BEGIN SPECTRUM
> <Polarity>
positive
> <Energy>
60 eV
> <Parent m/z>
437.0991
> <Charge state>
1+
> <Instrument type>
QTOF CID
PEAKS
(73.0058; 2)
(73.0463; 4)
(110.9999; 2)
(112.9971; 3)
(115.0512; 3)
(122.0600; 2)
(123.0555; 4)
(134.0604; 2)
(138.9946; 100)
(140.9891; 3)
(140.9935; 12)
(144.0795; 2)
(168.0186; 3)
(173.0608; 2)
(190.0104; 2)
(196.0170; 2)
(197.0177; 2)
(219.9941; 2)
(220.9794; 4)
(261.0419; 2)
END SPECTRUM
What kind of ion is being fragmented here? [M+Na]+. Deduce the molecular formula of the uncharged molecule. C20H19ClN4O4. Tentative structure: COc1ccccc1-c1noc(C(C)NC(=O)CNC(=O)c2ccccc2Cl)n1. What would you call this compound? 2-[(2-chlorophenyl)formamido]-N-{1-[3-(2-methoxyphenyl)-1,2,4-oxadiazol-5-yl]ethyl}acetamide.
